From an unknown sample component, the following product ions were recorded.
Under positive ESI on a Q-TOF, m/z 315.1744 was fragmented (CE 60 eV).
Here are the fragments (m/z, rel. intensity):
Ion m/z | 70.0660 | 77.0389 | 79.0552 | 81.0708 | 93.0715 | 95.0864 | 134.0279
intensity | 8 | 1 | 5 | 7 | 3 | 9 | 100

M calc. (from [M+H]+): 315.1744 - 1.0073 = 314.1671 Da
Taking C15H26N2O3S from the 32 candidates at 10 ppm (+2.3 ppm error, RDBE 4).
Fragment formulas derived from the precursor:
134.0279 C4H8NO2S+, loss of C11H19NO
95.0864 C7H11+, loss of C8H16N2O3S
81.0708 C6H9+, loss of C9H18N2O3S
79.0552 C6H7+, loss of C9H20N2O3S
70.0660 C4H8N+, loss of C11H19NO3S; pyrrolinium (proline/pyrrolidine immonium)
Confirmed: O=C(CN1CCCS1(=O)=O)N1CCCC1C1CCCCC1 (C15H26N2O3S).
